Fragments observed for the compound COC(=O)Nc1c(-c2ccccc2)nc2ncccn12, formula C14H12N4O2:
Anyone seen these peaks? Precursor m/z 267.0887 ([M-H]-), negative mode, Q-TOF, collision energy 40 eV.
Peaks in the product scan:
# Product m/z | Rel. Int. | Ion
92.0256 | 19 | 
166.0418 | 6 | 
207.0690 | 5 | C12H7N4-
235.0621 | 100 | C13H7N4O-
CCS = 160.8
